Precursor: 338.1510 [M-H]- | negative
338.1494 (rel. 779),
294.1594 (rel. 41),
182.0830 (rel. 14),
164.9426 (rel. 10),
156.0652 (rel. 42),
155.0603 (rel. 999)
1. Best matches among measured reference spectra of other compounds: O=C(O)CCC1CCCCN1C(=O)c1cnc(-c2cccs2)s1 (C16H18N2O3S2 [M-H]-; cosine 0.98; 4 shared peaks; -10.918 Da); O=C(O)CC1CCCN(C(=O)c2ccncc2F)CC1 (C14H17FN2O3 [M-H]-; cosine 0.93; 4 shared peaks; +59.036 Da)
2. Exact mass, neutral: 339.1583
3. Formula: C19H21N3O3
4. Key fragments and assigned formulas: 294.1594 C18H20N3O-; 155.0603 C10H7N2-
5. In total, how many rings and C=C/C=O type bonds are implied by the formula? 11
6. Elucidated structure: O=C(O)CCC1CCCCN1C(=O)c1cnc(-c2ccccc2)nc1
7. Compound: 3-[1-(2-phenylpyrimidine-5-carbonyl)piperidin-2-yl]propanoic acid
8. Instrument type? Bruker timsTOF Pro 2
9. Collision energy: stepped 20/40/60 eV
10. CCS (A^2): 197.9
